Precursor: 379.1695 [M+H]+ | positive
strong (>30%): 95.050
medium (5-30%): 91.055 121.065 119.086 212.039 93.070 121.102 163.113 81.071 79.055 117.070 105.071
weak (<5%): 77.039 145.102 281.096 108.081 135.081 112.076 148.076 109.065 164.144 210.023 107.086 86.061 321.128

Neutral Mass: 378.1613
Candidate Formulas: C19H26N2O4S (+2.4 ppm), C18H31ClO4S (-2.5 ppm), C11H22F4N6O4 (-4.3 ppm), C18H29Cl2FN2O (-5.0 ppm); 93 CHNOPSFCl formulas within 10 ppm
Formula: C19H26N2O4S
Smiles: Cc1ccc(C2CCCCCN2CCOc2ccc(S(N)(=O)=O)cc2)o1
Name: 4-{2-[2-(5-methylfuran-2-yl)azepan-1-yl]ethoxy}benzene-1-sulfonamide
Instrument: Bruker timsTOF Pro 2
Collision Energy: 40 eV
Ccs: 189.4
